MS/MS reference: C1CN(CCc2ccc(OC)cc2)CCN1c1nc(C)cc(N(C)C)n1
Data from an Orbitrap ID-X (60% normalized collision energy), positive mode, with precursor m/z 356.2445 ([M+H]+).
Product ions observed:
95.0602	2
105.0697	8
109.0758	2
120.0803	6
135.0802	24
136.0868	3
153.1133	2
154.0973	6
164.1064	3
168.1016	4
179.1290	100
205.1448	8
233.1646	6
